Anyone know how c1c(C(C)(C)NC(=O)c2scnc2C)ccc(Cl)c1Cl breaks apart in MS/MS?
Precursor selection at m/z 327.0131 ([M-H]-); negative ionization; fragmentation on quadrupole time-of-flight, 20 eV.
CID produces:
**30-100%** 98.0072 [C4H4NS-] / 327.0153 [C14H13Cl2N2OS-]
**5-30%** 227.9993 [C10H8Cl2NO-] / 70.9962
**0-5%** 212.9754 [C9H5Cl2NO-]
Collision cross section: 174.5
